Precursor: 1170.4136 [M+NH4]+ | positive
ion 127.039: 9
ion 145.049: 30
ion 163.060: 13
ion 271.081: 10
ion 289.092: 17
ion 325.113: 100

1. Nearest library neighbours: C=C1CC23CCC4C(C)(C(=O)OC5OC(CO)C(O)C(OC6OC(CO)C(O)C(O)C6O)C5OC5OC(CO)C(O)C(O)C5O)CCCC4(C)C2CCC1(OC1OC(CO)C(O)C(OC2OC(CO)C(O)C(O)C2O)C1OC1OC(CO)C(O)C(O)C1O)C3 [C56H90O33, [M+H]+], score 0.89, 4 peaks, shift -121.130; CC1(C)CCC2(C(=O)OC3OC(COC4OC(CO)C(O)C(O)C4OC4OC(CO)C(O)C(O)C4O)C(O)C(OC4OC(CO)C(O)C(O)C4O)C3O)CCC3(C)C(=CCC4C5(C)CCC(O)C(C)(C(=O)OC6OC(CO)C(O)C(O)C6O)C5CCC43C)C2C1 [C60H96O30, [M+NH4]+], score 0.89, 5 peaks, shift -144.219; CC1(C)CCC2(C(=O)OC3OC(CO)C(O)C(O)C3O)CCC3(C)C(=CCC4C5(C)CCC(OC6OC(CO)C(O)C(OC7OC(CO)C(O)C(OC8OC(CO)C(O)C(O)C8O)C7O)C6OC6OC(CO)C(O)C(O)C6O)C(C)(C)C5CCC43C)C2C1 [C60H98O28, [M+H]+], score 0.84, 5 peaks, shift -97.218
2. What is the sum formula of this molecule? C42H72O36
3. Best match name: 1-Kestoheptaose
4. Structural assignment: OCC1OC(OC2(COC3(COC4(COC5(COC6(COC7(CO)OC(CO)C(O)C7O)OC(CO)C(O)C6O)OC(CO)C(O)C5O)OC(CO)C(O)C4O)OC(CO)C(O)C3O)OC(CO)C(O)C2O)C(O)C(O)C1O
5. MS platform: Orbitrap ID-X
6. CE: NCE 20%
